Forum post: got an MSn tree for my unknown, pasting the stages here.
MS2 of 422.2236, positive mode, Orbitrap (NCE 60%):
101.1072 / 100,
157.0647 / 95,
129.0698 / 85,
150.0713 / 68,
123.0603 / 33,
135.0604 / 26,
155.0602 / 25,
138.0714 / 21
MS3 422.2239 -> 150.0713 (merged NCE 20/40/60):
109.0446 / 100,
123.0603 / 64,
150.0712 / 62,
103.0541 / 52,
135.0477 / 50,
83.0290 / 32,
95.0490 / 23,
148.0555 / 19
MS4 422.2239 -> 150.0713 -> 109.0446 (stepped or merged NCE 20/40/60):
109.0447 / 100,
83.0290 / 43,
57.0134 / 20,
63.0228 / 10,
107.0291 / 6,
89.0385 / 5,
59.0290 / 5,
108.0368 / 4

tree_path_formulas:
C25H29FN3O2+ -(C16H20N2O2)-> C9H9FN+ -(C2H3N)-> C7H6F+
Adduct	[M+H]+
Formula	C25H28FN3O2
Smiles	CN1CCN(C(CNC(=O)COc2ccc3ccccc3c2)c2ccc(F)cc2)CC1
